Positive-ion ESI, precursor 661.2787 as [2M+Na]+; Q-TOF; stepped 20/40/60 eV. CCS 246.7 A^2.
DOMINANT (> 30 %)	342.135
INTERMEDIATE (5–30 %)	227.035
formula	C15H18FN5O2
